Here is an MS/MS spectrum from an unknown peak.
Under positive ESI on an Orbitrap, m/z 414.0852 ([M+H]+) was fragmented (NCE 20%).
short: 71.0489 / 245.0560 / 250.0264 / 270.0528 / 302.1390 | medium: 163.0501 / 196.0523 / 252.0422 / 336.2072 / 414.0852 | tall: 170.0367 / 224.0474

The [M+H]+ assignment implies a neutral mass of 414.0852 - 1.0073 = 413.0779 Da.
Exam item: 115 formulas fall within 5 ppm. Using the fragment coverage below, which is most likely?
C20H16ClN3O5 +0.2 ppm, 93%
C19H16N3O6P +0.6 ppm, 93%
C15H13F2N5O7 -0.9 ppm, 93%
C11H18ClF2N9S2 -1.0 ppm, 93%
C12H16N9O4PS -1.1 ppm, 93%
C20H16ClN3O5 and C19H16N3O6P explain the fragments about equally well. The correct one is C20H16ClN3O5 (+0.2 ppm, RDBE 14).
Diagnostic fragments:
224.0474 C11H11ClNO2+, loss of C9H6N2O3
196.0523 C10H11ClNO+, loss of C10H6N2O4
170.0367 C8H9ClNO+, loss of C12H8N2O4
163.0501 C8H7N2O2+, loss of C12H10ClNO3
Fragmentation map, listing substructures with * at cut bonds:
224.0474 *C1CC(=O)N(c2cc(Cl)ccc2OC)C1
170.0367 *CN(*)c1cc(Cl)ccc1OC
Compound: COc1ccc(Cl)cc1N1CC(c2nc(-c3ccc4c(c3)OCO4)no2)CC1=O; Formula: C20H16ClN3O5
